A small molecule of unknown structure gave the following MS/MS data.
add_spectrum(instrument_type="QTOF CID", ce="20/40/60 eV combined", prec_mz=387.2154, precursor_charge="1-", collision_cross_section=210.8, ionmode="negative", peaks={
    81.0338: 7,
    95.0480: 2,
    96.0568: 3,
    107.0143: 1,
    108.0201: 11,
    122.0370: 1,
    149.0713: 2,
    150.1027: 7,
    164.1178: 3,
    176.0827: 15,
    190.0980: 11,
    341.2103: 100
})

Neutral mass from [M+HCOO]-: 387.2154 - 44.9982 = 342.2172 Da.
Taking C18H26N6O from the 26 candidates at 10 ppm (+1.1 ppm error, RDBE 9).
What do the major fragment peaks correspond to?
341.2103 C18H25N6O-, loss of formic acid from the adduct (CH2O2)
190.0980 C10H12N3O-, loss of C9H15N3O2
176.0827 C9H10N3O-, loss of C10H17N3O2
150.1027 C8H12N3-, loss of C11H15N3O3
108.0201 C4H2N3O-, loss of C15H25N3O2
96.0568 C4H6N3-, loss of C15H21N3O3
Suggested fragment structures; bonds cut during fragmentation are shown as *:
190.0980 *C(=O)Nc1cnn(C2CCCC2)c1C
176.0827 *C(=O)Nc1cnn(C(C)C2CC2)c1
150.1027 *Nc1cnn(C(C)C2CC2)c1
108.0201 *C(=O)Nc1cnn(*)c1
Answer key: 1-(1-cyclopentyl-5-methyl-1H-pyrazol-4-yl)-3-[1-(1-cyclopropylethyl)-1H-pyrazol-4-yl]urea (C18H26N6O); SMILES n1(C(C)C2CC2)cc(NC(=O)Nc2cnn(C3CCCC3)c2C)cn1
